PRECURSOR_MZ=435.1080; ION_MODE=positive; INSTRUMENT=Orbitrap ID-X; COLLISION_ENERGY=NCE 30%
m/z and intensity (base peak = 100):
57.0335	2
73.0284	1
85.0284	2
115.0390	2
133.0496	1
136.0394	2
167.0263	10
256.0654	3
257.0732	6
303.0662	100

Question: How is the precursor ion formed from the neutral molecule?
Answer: [M+H]+
Question: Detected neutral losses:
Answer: C5H8O4 (an anhydropentose) to 303.0662
Question: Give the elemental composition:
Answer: C17H18N6O6S
Question: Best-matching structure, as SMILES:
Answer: Nc1nc(SCc2ccc([N+](=O)[O-])cc2)c2ncn(C3OC(CO)C(O)C3O)c2n1
Question: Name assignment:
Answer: NBTGR
